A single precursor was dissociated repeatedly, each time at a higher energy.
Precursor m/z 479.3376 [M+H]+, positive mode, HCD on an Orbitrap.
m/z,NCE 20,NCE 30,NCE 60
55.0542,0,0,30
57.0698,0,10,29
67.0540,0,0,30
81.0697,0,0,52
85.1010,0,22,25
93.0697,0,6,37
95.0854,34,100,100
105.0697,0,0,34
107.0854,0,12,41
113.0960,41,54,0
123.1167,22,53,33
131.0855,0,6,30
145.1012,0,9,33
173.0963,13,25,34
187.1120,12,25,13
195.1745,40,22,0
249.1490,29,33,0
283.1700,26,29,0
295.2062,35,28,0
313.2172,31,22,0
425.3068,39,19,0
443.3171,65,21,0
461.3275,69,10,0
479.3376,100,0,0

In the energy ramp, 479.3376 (C28H47O6+) starts as the base peak and 95.0854 (C7H11+) ends as it.
Q: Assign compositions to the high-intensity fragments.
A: 461.3275 C28H45O5+, 443.3171 C28H43O4+, 425.3068 C28H41O3+, 313.2172 C21H29O2+, 295.2062 C21H27O+, 283.1700 C19H23O2+, 249.1490 C15H21O3+, 195.1745 C13H23O+
Q: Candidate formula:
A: C28H46O6
Q: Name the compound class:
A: Steroids and steroid derivatives / Bile acids, alcohols and derivatives
Q: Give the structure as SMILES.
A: CC(C)C(C)CC(O)C(C)(O)C1CCC2(O)C3=CC(=O)C4CC(O)C(O)CC4(C)C3CCC12C
Q: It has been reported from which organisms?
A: Polyporus umbellatus
